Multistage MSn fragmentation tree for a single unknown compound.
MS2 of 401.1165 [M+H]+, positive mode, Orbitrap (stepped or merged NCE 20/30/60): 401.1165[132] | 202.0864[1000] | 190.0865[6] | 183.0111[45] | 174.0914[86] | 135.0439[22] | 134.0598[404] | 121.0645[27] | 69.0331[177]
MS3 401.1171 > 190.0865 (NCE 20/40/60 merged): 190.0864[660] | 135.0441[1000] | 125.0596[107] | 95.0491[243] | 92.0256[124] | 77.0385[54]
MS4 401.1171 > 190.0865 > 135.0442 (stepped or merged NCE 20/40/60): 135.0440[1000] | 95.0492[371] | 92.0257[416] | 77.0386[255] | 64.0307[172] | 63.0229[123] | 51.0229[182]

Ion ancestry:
C20H21N2O5S+ -(C9H9NO3S)-> C11H12NO2+ -(C3H5N)-> C8H7O2+
1. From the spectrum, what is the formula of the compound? C20H20N2O5S
2. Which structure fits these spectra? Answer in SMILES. COc1ccc(-c2nc(CCNC(=O)c3cccc(S(C)(=O)=O)c3)co2)cc1
